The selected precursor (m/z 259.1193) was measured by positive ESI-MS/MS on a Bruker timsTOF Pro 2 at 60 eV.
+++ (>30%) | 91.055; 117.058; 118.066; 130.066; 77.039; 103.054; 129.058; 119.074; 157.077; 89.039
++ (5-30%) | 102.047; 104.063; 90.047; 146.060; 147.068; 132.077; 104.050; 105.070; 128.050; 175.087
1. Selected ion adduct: [M+H]+
2. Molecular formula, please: C13H14N4O2
3. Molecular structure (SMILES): Cc1noc(CNc2ccc3c(c2)CCNC3=O)n1
4. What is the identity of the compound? 6-{[(3-methyl-1,2,4-oxadiazol-5-yl)methyl]amino}-1,2,3,4-tetrahydroisoquinolin-1-one
